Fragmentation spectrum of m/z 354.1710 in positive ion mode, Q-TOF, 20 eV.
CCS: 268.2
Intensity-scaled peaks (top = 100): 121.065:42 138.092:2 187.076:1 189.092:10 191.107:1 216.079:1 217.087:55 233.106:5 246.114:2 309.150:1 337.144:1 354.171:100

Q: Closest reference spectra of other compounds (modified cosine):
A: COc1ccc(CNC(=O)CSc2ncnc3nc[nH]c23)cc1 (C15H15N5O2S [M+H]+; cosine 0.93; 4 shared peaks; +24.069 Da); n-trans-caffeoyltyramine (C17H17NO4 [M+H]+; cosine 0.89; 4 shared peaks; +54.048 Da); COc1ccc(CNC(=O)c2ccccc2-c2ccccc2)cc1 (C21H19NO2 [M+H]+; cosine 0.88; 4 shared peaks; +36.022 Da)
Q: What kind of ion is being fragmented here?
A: [M+H]+
Q: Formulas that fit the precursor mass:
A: C21H23NO4 (+2.9 ppm), C19H20FN5O (-4.1 ppm), C16H21F2N5O2 (-7.4 ppm); 50 CHNOPSFCl formulas within 10 ppm
Q: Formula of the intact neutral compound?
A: C21H23NO4
Q: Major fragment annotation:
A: 233.106 C13H15NO3+, 217.087 C13H13O3+, 189.092 C12H13O2+, 121.065 C8H9O+
Q: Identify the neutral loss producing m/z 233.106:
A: C8H9O
Q: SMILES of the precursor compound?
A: COc1cccc(CNC(=O)C2CC23CCOc2ccc(OC)cc23)c1
